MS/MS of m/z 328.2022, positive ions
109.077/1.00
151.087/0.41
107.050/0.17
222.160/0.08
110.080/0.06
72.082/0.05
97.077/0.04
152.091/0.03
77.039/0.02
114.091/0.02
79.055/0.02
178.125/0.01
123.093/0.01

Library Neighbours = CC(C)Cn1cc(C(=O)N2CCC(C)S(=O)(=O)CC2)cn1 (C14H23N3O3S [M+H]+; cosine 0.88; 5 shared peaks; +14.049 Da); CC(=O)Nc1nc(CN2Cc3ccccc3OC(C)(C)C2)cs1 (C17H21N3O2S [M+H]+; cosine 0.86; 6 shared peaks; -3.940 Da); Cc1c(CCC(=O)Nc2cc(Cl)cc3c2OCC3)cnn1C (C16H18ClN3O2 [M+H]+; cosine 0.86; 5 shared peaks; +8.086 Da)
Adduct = [M+H]+
Candidate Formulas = C19H25N3O2 (+0.8 ppm), C9H23F2N9O2 (+2.0 ppm), C14H28F3N3S (-2.1 ppm); 27 CHNOPSFCl formulas within 10 ppm
Formula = C19H25N3O2
Fragments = 151.087 C8H11N2O+, 109.077 C6H9N2+, 107.050 C7H7O+
Smiles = C(Cc1c(C)n[nH]c1C)C(=O)N1Cc2ccccc2OC(C)(C)C1
Name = 3-(3,5-dimethyl-1H-pyrazol-4-yl)-1-(2,2-dimethyl-2,3,4,5-tetrahydro-1,4-benzoxazepin-4-yl)propan-1-one
Instrument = Bruker timsTOF Pro 2
Collision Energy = 40 eV
Ccs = 176.7
